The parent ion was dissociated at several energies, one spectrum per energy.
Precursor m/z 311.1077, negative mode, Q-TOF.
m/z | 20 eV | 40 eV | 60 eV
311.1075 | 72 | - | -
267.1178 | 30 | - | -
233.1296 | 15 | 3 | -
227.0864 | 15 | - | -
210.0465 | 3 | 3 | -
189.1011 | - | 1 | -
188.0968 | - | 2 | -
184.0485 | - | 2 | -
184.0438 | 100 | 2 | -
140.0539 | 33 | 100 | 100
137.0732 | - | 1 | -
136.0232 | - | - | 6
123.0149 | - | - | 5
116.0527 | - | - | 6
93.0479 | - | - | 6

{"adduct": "[M-H]-", "fragments": "267.1178 C13H19N2O2S-; 227.0864 C10H15N2O2S-; 140.0539 C7H10NS-", "formula": "C14H20N2O4S", "smiles": "CC(C)Cc1nc(C(=O)N2CCOC(CC(=O)O)C2)cs1"}
